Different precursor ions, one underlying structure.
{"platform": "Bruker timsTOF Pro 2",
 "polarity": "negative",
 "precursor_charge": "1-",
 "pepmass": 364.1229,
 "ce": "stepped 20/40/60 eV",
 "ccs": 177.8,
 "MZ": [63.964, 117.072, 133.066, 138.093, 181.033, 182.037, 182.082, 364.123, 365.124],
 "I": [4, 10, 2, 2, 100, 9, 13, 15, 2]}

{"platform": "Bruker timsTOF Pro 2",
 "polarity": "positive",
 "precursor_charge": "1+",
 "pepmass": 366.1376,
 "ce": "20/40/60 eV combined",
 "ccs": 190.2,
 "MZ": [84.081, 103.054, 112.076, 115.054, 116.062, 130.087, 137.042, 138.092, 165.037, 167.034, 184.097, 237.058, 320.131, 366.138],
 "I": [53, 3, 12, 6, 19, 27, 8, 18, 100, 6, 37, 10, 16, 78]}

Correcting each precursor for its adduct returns 365.1302 from 364.1229 as [M-H]-, 365.1303 from 366.1376 as [M+H]+.
{"formula": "C18H23NO5S", "fragments": "from the [M-H]- precursor, 182.082 C9H12NO3-; 181.033 C9H9O2S-; 117.072 C9H9-; 63.964 O2S-", "smiles": "O=C(O)C1(C)CCN(C(=O)CCS(=O)(=O)c2ccc3c(c2)CCC3)C1"}
